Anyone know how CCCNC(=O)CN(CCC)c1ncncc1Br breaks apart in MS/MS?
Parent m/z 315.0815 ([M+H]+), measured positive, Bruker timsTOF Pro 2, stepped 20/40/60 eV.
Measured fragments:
- INTENSE (> 30 %): 166.098	185.967 [C5H5BrN3+]	235.157 [C12H19N4O+]	315.082 [C12H20BrN4O+]
- MODERATE (5–30 %): 124.051	131.945	158.956 [C4H4BrN2+]	273.035 [C9H14BrN4O+]
- FAINT (≤ 5 %): 80.037 [C4H4N2+]	173.967 [C4H5BrN3+]	216.014 [C7H11BrN3+]	228.013 [C8H11BrN3+]
